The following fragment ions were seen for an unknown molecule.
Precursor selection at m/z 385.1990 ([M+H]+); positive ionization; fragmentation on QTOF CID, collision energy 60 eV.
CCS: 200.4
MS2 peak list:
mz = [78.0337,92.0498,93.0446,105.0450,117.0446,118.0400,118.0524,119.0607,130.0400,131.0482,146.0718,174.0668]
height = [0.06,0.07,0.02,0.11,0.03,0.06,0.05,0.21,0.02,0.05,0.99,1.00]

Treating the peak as [M+H]+ leaves a neutral of 385.1990 - 1.0073 = 384.1917 Da.
Of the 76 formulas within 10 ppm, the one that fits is C19H24N6O3 (+1.9 ppm, RDBE 11).
Annotated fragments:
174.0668 C9H8N3O+, loss of C10H17N3O2
146.0718 C8H8N3+, loss of C11H17N3O3
119.0607 C7H7N2+, loss of C12H18N4O3
105.0450 C6H5N2+, loss of C13H20N4O3
92.0498 C6H6N+, loss of C13H19N5O3
Which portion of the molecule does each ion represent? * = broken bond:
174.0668 *C(=O)c1cnc2c(c1)c(C)nn2C
146.0718 *c1cnc2c(c1)c(C)nn2C
Correct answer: Cc1nn(C)c2ncc(C(=O)NCCCN3C(=O)NC4(CCCC4)C3=O)cc12 with formula C19H24N6O3
